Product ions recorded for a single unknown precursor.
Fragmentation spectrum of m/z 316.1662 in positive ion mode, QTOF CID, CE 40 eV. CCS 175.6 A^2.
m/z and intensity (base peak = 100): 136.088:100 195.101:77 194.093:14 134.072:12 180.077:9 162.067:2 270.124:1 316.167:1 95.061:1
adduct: [M+H]+
formula: C17H21N3O3
smiles: CCc1ccccc1OCc1nnc2n1CCC(C(=O)OC)C2
